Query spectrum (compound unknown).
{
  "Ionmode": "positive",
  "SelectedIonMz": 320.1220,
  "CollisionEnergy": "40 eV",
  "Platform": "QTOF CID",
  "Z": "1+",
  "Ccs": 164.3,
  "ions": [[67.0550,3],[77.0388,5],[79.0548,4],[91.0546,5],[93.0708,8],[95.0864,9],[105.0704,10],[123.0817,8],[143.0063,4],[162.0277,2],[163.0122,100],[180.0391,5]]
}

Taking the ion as [M+H]+, the neutral mass is 320.1220 - 1.0073 = 319.1147 Da.
Taking C13H16F3N3O3 from the 48 candidates at 10 ppm (+1.1 ppm error, RDBE 6).
The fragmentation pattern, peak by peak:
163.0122 C5H2F3N2O+, loss of C8H15NO2
105.0704 C8H9+, loss of C5H8F3N3O3
95.0864 C7H11+, loss of C6H6F3N3O3
91.0546 C7H7+, loss of C6H10F3N3O3
77.0388 C6H5+, loss of C7H12F3N3O3
Hence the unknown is O=C(NC1CC(O)C12CCOCC2)c1nc[nH]c1C(F)(F)F, corresponding to C13H16F3N3O3.
